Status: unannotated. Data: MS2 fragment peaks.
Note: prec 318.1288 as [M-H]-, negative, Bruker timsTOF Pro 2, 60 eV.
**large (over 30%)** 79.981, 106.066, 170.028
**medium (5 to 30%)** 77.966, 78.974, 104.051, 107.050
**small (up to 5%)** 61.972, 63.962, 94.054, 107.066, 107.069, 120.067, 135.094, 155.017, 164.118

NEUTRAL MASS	319.1354
FRAGMENTS	170.028 C7H8NO2S-, 106.066 C7H8N-, 104.051 C7H6N-, 79.981 H2NO2S-, 78.974 HNO2S-
FORMULA	C16H21N3O2S
RDBE	8
SMILES	Cc1ccc(S(=O)(=O)N2CCCCC2c2cc(C)n[nH]2)cc1
